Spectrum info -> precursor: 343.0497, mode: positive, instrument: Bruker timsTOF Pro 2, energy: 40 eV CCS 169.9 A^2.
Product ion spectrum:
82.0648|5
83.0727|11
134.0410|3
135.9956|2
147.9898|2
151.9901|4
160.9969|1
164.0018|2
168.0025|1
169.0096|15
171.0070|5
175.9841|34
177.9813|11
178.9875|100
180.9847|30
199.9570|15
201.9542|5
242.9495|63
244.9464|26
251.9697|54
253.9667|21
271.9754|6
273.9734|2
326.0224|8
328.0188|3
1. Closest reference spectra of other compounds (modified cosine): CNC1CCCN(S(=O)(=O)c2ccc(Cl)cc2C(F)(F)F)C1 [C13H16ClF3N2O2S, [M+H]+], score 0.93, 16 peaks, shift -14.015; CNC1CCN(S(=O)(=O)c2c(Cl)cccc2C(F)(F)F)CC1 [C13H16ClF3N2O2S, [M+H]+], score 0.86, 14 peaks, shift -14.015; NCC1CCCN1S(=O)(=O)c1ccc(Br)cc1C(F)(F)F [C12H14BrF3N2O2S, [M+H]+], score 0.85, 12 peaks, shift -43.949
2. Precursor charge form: [M+H]+
3. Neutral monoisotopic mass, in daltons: 342.0417
4. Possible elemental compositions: C12H14ClF3N2O2S (+2.2 ppm), C12H9ClF2N6O2 (-5.7 ppm), C11H12ClN6O3P (+8.0 ppm); 126 CHNOPSFCl formulas within 10 ppm
5. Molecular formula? C12H14ClF3N2O2S
6. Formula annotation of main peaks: 251.9697 C8H5ClF2NO2S+, 242.9495 C7H3ClF3O2S+, 178.9875 C7H3ClF3+
7. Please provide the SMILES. NC1CCN(S(=O)(=O)c2ccc(Cl)cc2C(F)(F)F)CC1
